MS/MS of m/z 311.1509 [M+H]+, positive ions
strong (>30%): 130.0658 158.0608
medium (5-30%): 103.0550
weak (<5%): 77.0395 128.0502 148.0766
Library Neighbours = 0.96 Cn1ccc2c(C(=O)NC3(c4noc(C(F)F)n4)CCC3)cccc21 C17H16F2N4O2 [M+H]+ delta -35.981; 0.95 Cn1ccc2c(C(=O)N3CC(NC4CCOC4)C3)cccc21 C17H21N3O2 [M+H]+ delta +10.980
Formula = C17H18N4O2
Smiles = Cc1nc(C2(NC(=O)c3cccc4c3ccn4C)CCC2)no1
Instrument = Bruker timsTOF Pro 2
Collision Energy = 40 eV
Ccs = 172.3
